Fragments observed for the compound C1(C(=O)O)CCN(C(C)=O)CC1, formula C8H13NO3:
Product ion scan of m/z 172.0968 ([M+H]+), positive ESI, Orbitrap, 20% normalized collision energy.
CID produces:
130.086 999 C6H12NO2+
172.097 712 C8H14NO3+
112.075 645 C6H10NO+
126.091 120 C7H12NO+
154.086 102 C8H12NO2+
84.080 73 C5H10N+
